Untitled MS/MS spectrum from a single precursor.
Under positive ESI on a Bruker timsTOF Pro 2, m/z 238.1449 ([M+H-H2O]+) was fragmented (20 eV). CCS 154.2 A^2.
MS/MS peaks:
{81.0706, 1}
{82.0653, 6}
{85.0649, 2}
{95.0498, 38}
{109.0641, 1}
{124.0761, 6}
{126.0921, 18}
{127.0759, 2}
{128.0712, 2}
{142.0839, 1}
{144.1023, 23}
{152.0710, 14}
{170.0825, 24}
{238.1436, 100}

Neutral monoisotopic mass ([M+H-H2O]+): 238.1449 + 17.0033 = 255.1482 Da
Of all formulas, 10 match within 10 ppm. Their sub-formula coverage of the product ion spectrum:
C10H22FNO5 -0.1 ppm, 36%
C13H21NO4 +4.4 ppm, 98%
C7H22N5O3P +8.5 ppm, 50%
Selected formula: C13H21NO4 (error +4.4 ppm, RDBE 4).
Peak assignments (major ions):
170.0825 C8H12NO3+, loss of C5H8
152.0710 C8H10NO2+, loss of C5H10O
144.1023 C7H14NO2+, loss of C6H6O
126.0921 C7H12NO+, loss of C6H8O2
124.0761 C7H10NO+, loss of C6H10O2
95.0498 C6H7O+, loss of C7H13NO2
82.0653 C5H8N+, loss of C8H12O3
Annotation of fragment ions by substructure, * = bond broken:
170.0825 *C(=O)N1CCC(CC(=O)O)CC1
152.0710 *C(=O)CC1CCN(C(*)=O)CC1
144.1023 *N1CCC(CC(=O)O)CC1
95.0498 *C(=O)C1(*)CCCC1
Output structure O=C(O)CC1CCN(C(=O)C2(O)CCCC2)CC1, formula C13H21NO4.
